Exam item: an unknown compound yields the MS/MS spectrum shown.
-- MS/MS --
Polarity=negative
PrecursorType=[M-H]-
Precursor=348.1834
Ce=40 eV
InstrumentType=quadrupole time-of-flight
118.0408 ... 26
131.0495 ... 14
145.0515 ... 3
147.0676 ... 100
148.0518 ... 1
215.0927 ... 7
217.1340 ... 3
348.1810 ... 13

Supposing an [M-H]- ion, M works out to 348.1834 + 1.0073 = 349.1907 Da.
At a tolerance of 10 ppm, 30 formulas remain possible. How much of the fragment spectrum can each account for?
C20H23N5O +1.2 ppm, 100%
C17H24FN5O2 -2.1 ppm, 100%
C18H28N3O2P -3.5 ppm, 100%
C19H27NO5 +5.0 ppm, 100%
C17H27N5OS -8.5 ppm, 100%
The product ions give C20H23N5O and C19H27NO5 the same support; formula: C20H23N5O (+1.2 ppm, RDBE 12).
Peak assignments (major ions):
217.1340 C13H17N2O-, loss of C7H5N3
215.0927 C11H11N4O-, loss of C9H11N
147.0676 C7H7N4-, loss of C13H15NO
145.0515 C7H5N4-, loss of C13H17NO
118.0408 C6H4N3-, loss of C14H18N2O
Annotation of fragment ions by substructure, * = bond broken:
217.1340 *NC(=O)C1CN(Cc2ccccc2)CC1C
215.0927 *C(C)C(*)C(=O)NCc1nc2cccnc2[nH]1
147.0676 *NCc1nc2cccnc2[nH]1
145.0515 *NCc1nc2cccnc2[nH]1
So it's CC1CN(Cc2ccccc2)CC1C(=O)NCc1nc2cccnc2[nH]1, which fits C20H23N5O.
